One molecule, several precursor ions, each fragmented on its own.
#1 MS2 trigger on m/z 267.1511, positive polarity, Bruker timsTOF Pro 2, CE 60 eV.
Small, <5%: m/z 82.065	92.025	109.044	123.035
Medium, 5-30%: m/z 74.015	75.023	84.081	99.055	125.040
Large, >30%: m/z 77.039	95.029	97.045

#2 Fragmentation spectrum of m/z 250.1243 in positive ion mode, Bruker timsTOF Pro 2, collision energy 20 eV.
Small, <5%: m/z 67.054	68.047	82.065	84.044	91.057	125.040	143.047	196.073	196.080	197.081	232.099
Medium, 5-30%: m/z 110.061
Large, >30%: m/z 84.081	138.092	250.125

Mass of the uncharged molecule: 266.1438 from 267.1511 as [M+H]+; 266.1436 from 250.1243 as [M+H-NH3]+.
{"formula": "C14H19FN2O2", "fragments": "from the [M+H]+ precursor, 125.040 C7H6FO+; 97.045 C6H6F+; 95.029 C6H4F+; 77.039 C6H5+; 75.023 C6H3+", "smiles": "NC1CCN(C(=O)CCOc2ccccc2F)CC1"}
